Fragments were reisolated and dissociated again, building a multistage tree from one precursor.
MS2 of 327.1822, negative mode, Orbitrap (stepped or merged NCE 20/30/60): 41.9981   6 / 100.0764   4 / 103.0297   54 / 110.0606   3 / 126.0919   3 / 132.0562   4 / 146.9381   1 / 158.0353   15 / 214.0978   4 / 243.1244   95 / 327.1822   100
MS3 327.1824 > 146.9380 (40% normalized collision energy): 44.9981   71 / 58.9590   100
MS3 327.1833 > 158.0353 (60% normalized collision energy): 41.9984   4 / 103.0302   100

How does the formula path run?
C18H23N4O2- -(C10H19NO)-> C8H4N3O-
Ion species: [M-H]-. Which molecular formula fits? C18H24N4O2. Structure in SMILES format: CCC(C)C(=O)N1CCCC(C(=O)NCc2ccnc(C#N)c2)C1.
